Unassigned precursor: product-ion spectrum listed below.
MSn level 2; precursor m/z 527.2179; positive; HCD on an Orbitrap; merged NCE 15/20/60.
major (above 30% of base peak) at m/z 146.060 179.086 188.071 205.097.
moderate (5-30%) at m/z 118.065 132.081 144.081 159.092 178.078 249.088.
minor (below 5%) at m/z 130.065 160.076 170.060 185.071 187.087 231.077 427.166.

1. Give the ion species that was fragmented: [M+H]+
2. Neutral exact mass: 526.2104
3. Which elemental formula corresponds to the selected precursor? C31H31N2O6+
4. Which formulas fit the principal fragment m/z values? 249.088 C12H13N2O4+, 205.097 C11H13N2O2+, 188.071 C11H10NO2+, 179.086 C14H11+, 178.078 C14H10+, 159.092 C10H11N2+, 146.060 C9H8NO+, 144.081 C10H10N+
5. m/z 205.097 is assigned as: C11H13N2O2+
6. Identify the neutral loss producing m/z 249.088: C19H18O2
7. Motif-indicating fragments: 159.092 = tryptophan immonium
8. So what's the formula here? C31H30N2O6
9. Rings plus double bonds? 18
10. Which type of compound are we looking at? Benzenoids / Fluorenes
11. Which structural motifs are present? carboxylic acid, carbamate, benzene ring, indole
12. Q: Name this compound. Fmoc-D-Trp(Boc)-OH
13. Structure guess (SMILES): CC(C)(C)OC(=O)n1cc(CC(NC(=O)OCC2c3ccccc3-c3ccccc32)C(=O)O)c2ccccc21
